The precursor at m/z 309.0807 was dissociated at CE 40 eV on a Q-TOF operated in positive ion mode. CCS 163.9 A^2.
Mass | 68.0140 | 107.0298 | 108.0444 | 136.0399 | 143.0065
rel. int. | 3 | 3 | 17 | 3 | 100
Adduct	[M+H]+
Formula	C15H14ClFN2O2
Groups	amide; benzene ring; aryl fluoride; aryl chloride
Smiles	CN(Cc1c(F)cccc1Cl)C(=O)c1conc1C1CC1
